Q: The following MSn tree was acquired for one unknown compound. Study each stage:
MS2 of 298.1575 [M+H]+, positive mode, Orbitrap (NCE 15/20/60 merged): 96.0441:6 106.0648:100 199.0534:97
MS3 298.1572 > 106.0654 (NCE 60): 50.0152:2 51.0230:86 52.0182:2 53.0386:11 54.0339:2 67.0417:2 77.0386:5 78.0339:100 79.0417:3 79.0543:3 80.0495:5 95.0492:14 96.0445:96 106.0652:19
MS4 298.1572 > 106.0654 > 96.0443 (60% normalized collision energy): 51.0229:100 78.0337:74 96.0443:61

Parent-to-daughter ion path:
C14H24N3O2S+ -(C7H16N2O2S)-> C7H8N+
Q: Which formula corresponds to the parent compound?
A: C14H23N3O2S
Q: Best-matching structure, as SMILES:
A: CC1CCN(S(=O)(=O)N(C)C(C)c2ccccn2)CC1
